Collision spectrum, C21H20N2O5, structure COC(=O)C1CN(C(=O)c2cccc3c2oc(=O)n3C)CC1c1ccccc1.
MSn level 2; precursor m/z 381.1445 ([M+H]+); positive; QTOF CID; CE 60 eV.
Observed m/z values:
> 92.050 11
> 93.034 5
> 120.045 100
> 148.040 20
> 161.012 3
> 176.035 70
CCS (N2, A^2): 190.9
